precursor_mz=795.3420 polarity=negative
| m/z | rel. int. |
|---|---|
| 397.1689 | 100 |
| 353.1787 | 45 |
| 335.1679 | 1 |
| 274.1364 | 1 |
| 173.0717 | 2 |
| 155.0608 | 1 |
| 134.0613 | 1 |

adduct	[2M-H]-
formula	C21H23FN4O3
smiles	C(=O)(O)c1ccc(C(=O)NC2(CN3CCN(c4ccc(F)cc4)CC3)CC2)nc1
name	6-[(1-{[4-(4-fluorophenyl)piperazin-1-yl]methyl}cyclopropyl)carbamoyl]pyridine-3-carboxylic acid
instrument	Bruker timsTOF Pro 2
collision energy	stepped 20/40/60 eV
ccs	279.0
